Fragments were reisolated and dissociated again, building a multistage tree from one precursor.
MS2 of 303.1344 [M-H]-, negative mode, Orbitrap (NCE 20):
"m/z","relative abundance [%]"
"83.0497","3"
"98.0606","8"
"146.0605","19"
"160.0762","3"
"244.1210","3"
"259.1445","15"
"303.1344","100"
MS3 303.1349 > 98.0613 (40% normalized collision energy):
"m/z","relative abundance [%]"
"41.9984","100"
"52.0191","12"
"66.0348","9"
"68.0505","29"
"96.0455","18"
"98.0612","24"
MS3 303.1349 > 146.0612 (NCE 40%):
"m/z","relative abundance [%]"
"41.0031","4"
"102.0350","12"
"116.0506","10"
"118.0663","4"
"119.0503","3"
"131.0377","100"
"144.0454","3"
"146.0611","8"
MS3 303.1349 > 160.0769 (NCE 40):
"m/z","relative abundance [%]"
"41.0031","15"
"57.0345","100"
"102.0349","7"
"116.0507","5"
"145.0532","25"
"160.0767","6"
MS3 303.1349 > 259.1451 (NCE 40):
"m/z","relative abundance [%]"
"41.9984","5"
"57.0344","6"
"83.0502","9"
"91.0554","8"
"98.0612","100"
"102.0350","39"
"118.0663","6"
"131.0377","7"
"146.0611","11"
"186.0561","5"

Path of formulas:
C16H19N2O4- -(C11H11NO3)-> C5H8NO-
C16H19N2O4- -(C7H11NO3)-> C9H8NO-
C16H19N2O4- -(C6H9NO3)-> C10H10NO-
C16H19N2O4- -(CO2)-> C15H19N2O2-
1. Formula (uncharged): C16H20N2O4
2. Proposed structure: CN(Cc1ccc(C(=O)O)cc1)C(=O)CN1CCCCC1=O
